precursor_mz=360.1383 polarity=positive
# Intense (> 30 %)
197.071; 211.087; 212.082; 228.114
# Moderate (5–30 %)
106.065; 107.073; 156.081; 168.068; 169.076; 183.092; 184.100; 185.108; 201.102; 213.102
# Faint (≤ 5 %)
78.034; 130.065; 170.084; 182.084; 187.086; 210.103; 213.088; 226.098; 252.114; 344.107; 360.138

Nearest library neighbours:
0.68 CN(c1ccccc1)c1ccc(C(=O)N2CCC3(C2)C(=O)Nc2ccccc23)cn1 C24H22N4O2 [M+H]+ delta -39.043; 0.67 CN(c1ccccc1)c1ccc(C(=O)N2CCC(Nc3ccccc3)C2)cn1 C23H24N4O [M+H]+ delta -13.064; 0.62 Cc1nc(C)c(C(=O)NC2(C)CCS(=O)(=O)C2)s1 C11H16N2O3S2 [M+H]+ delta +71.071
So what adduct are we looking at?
[M+H]+
Monoisotopic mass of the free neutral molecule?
359.1304
Candidate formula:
C18H21N3O3S
Structure, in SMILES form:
CN(c1ccccc1)c1ccc(C(=O)NC2CCS(=O)(=O)CC2)cn1
MS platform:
Orbitrap ID-X
Collision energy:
60% (normalized)
